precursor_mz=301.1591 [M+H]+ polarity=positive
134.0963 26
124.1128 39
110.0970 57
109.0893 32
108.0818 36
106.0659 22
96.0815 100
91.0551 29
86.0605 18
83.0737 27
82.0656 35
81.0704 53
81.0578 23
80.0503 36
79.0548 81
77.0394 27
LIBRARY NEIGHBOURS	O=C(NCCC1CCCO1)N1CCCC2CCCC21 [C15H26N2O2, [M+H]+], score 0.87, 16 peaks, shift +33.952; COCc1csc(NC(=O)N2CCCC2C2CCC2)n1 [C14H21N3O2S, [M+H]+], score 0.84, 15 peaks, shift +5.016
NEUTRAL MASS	300.1508
FORMULA	C14H24N2O3S
SMILES	O=C(NCC1CCCS1(=O)=O)N1CCCC1C1CCC1
INSTRUMENT	Bruker timsTOF Pro 2
COLLISION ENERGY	60 eV
CCS	166.3
